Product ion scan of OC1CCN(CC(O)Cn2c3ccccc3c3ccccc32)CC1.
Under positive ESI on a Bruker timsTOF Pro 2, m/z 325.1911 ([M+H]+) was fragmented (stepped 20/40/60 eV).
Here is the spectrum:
peak_mz	Rel. Int.	Annotation
180.082	100	C13H10N+
325.192	95	C20H25N2O2+
114.092	12	C6H12NO+
206.097	12	C15H12N+
152.063	11
158.118	9	C8H16NO2+
98.097	7	C6H12N+
153.070	6
Collision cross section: 169.8
